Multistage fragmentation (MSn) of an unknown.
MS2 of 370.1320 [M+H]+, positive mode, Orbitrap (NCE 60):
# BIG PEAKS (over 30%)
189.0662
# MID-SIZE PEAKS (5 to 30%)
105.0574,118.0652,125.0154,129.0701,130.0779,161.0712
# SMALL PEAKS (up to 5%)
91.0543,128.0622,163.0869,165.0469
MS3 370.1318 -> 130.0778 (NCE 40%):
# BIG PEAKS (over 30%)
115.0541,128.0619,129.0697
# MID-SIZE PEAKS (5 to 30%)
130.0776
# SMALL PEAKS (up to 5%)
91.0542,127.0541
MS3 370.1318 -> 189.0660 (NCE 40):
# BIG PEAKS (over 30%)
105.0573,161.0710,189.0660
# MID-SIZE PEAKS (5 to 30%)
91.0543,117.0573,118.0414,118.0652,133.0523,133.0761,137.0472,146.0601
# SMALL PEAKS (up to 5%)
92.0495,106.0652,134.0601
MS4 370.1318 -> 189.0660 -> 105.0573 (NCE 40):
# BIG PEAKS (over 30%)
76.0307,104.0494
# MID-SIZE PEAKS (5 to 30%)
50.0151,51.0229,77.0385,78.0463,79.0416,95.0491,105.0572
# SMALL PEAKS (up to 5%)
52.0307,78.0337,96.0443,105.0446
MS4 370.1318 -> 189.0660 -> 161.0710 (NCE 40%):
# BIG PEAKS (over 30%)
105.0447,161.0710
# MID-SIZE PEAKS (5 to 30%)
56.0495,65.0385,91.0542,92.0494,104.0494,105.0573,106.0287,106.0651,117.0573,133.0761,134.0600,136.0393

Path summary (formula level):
C20H21ClN3O2+ -(C10H11ClN3O2)-> C10H10+
C20H21ClN3O2+ -(C10H12ClN)-> C10H9N2O2+ -(C3H2NO2)-> C7H7N+
C20H21ClN3O2+ -(C10H12ClN)-> C10H9N2O2+ -(CO)-> C9H9N2O+
Empirical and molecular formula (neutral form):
C20H20ClN3O2
In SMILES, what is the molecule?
O=C1NCCN1c1ccc(C(=O)N2CCCC2c2cccc(Cl)c2)cc1
